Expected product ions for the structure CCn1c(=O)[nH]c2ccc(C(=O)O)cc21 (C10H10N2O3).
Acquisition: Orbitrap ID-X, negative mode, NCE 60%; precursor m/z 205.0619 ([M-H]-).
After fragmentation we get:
m/z = 133.0401,132.0323,117.0452,131.0607,161.0708,111.0247
I(rel) = 1.000,0.271,0.079,0.061,0.028,0.023
